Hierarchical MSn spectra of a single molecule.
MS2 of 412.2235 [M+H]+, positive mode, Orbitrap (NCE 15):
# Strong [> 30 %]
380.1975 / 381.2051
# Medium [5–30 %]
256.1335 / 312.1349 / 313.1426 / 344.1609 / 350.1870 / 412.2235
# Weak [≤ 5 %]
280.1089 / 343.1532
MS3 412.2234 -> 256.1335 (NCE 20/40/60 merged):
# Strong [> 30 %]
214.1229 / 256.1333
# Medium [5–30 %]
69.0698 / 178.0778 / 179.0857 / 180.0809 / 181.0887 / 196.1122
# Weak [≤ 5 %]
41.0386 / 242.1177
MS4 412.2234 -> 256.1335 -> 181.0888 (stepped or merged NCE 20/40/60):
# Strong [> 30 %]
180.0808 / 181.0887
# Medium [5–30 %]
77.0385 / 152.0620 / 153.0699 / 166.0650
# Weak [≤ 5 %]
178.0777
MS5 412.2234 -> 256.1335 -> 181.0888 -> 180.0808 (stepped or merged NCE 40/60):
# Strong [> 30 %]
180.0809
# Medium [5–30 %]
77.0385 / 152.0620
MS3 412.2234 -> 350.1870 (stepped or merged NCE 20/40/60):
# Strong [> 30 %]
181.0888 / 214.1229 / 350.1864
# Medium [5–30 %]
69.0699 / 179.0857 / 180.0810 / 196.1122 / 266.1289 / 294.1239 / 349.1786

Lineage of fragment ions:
C23H30N3O4+ -(C7H12N2O2)-> C16H18NO2+ -(C3H7O2)-> C13H11N+ -(H)-> C13H10N+
C23H30N3O4+ -(C2H6O2)-> C21H24N3O2+
FORMULA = C23H29N3O4
SMILES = O=C1NC23N(OC)c4ccccc4C2(C(C)(C)C=C)C=C(OC)C(=O)N3C1C(C)C
